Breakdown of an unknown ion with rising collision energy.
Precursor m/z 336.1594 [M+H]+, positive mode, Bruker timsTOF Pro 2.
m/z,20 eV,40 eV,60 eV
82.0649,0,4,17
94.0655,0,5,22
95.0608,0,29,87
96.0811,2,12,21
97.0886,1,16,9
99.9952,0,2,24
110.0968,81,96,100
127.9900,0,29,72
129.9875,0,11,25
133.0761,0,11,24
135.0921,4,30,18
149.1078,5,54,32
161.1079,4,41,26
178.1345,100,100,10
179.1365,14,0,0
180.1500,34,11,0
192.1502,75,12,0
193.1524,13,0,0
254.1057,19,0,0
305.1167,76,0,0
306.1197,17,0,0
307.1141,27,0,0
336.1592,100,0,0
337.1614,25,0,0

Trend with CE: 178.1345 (C10H16N3+) dominant early, 110.0968 (C7H12N+) dominant late.
Formula	C16H22ClN5O
Smiles	CN1CCCC(CNC(=O)c2cc(Cl)c[nH]2)C1c1ccnn1C
